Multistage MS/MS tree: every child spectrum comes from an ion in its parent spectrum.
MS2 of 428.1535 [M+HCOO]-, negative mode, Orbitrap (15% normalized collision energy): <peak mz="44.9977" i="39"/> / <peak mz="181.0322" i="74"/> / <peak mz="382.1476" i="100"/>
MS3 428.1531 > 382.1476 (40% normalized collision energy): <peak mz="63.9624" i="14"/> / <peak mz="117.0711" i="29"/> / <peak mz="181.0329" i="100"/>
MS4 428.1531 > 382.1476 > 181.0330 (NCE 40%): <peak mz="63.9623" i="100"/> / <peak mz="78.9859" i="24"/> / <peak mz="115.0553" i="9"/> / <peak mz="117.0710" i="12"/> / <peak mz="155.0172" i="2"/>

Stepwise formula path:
C23H26NO5S- -(CH2O2)-> C22H24NO3S- -(C13H15NO)-> C9H9O2S-
1. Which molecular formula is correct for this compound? C22H25NO3S
2. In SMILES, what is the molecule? Cc1cccc(C2(NC(=O)C3CCS(=O)(=O)c4ccccc43)CCCC2)c1
